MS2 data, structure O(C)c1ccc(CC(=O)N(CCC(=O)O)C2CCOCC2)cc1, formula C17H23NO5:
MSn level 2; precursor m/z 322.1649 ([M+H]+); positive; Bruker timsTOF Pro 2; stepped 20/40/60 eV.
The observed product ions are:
Product m/z;Height;assignment
70.065;0.04;C4H8N+
77.039;0.05;C6H5+
78.047;0.04;C6H6+
84.045;0.03;C4H6NO+
85.065;0.02;C5H9O+
90.055;0.05;C3H8NO2+
91.054;0.06;C7H7+
102.055;0.06;C4H8NO2+
114.092;0.15;C6H12NO+
121.065;1.00;C8H9O+
156.102;0.03;C8H14NO2+
174.113;0.71;C8H16NO3+
220.098;0.06;C12H14NO3+
238.107;0.06;C12H16NO4+
304.156;0.07;C17H22NO4+
322.165;0.08;C17H24NO5+
CCS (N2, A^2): 174.8
